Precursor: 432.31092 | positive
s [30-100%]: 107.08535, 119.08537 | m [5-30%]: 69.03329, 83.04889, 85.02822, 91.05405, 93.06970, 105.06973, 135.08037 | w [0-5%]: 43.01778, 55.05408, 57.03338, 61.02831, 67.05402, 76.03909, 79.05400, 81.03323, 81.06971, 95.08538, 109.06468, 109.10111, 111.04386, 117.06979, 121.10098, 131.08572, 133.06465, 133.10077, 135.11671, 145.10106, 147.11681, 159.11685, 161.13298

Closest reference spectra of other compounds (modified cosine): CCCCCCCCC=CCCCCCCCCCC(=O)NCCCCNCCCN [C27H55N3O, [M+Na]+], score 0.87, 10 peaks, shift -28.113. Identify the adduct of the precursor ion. [M+H-H2O]+. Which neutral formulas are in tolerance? C26H43NO5 (+0.2 ppm), C19H43N7O3S (-1.3 ppm), C21H44ClN5O3 (+2.1 ppm), C27H44FNOS (+3.2 ppm); 14 CHNOPSFCl formulas within 5 ppm. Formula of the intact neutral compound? C26H43NO5. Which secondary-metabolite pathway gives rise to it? Terpenoids > Steroids > Cholane steroids. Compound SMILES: C1CC2C3C(O)CC4CC(O)CCC4(C)C3CCC2(C)C1C(C)CCC(=O)NCC(=O)O. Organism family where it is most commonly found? Hominidae. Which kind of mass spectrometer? Orbitrap ID-X. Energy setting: NCE 60.
